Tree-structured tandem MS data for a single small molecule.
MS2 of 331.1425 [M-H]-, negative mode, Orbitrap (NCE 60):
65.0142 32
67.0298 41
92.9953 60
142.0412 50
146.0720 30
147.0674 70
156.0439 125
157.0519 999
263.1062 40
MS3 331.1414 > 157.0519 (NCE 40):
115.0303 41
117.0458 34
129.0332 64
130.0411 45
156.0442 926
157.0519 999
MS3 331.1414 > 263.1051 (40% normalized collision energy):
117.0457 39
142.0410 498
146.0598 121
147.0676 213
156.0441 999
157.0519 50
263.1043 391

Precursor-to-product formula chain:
C17H15N8- -(C9H10N4)-> C8H5N4-
1. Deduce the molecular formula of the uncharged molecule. C17H16N8
2. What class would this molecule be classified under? Organoheterocyclic compounds / Benzimidazoles
3. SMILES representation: c1cc(Nc2cc(C3CC3)[nH]n2)nc(Nc2ccc3nc[nH]c3c2)n1
